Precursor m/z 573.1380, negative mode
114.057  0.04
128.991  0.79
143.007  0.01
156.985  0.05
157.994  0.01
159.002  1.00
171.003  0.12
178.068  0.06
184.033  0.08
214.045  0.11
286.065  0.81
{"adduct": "[2M-H]-", "formula": "C13H15ClFNO3", "smiles": "C1CN(CCC(=O)O)CC(c2ccc(F)c(Cl)c2)O1", "instrument": "Bruker timsTOF Pro 2", "collision_energy": "60 eV", "ccs": "225.9"}
